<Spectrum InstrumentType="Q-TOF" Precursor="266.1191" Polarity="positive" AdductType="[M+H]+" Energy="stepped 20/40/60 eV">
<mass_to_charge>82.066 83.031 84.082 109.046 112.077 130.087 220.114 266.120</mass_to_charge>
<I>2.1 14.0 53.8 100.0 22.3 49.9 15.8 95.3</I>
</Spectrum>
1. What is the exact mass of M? 265.1114
2. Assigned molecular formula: C14H16FNO3
3. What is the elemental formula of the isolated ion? C14H17FNO3+
4. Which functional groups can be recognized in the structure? carboxylic acid, amide, benzene ring, pyrrolidine, aryl fluoride
5. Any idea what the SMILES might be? CC1(C(=O)O)CCN(C(=O)Cc2cccc(F)c2)C1
